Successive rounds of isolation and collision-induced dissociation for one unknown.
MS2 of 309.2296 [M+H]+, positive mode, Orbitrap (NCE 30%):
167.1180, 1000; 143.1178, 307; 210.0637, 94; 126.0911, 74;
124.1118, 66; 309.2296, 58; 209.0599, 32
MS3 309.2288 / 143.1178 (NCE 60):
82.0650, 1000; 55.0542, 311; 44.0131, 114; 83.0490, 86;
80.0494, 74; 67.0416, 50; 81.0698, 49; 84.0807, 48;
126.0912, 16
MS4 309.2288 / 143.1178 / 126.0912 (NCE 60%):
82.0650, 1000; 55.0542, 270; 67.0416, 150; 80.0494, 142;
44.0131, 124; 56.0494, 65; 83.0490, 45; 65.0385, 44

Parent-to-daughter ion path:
C16H29N4O2+, minus C9H14N2O gives C7H15N2O+, minus H3N gives C7H12NO+
{"formula": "C16H28N4O2", "smiles": "C1CN(C(=O)NC2CCN(C3CC3)CC2)CCC1CC(N)=O"}
